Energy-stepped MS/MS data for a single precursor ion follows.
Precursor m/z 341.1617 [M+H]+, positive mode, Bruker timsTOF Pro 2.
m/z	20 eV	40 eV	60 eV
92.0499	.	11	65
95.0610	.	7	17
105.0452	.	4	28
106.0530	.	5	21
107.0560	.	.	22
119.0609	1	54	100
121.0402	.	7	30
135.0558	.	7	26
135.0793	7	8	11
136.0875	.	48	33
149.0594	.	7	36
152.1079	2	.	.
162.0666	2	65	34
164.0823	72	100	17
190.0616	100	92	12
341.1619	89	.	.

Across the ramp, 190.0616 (C9H8N3O2+) is the base peak at the low end and 119.0609 (C7H7N2+) at the high end.
Question: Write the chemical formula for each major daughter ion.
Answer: 190.0616 C9H8N3O2+; 164.0823 C8H10N3O+; 162.0666 C8H8N3O+; 149.0594 C9H9O2+; 136.0875 C7H10N3+; 135.0793 C9H11O+; 135.0558 C7H7N2O+; 119.0609 C7H7N2+
Question: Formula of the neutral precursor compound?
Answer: C18H20N4O3
Question: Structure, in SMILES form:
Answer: CCOc1cccc(CNC(=O)Nc2cc(-c3ccco3)nn2C)c1
